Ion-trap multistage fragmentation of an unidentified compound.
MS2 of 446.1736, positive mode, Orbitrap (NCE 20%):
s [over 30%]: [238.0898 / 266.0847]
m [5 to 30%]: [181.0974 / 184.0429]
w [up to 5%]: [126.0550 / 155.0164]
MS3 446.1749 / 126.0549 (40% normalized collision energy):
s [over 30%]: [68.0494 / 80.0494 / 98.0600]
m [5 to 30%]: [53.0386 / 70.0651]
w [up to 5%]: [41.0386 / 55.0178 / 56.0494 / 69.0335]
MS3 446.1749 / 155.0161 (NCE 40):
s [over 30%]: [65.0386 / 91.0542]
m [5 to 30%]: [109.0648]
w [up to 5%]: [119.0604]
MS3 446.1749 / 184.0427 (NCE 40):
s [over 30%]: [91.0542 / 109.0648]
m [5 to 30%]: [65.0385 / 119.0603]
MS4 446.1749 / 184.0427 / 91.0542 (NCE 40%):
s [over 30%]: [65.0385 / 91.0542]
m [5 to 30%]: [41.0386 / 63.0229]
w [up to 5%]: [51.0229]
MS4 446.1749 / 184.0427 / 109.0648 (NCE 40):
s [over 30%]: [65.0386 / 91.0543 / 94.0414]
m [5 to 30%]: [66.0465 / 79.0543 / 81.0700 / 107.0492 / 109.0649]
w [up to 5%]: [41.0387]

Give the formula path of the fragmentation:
C22H28N3O5S+, minus C15H21N3O3 gives C7H7O2S+
C22H28N3O5S+, minus C14H18N2O3 gives C8H10NO2S+, minus CH3NO2S gives C7H7+
ADDUCT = [M+H]+
FORMULA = C22H27N3O5S
SMILES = CCOC(=O)Nc1ccc(NC(=O)C2CCN(S(=O)(=O)c3ccc(C)cc3)CC2)cc1
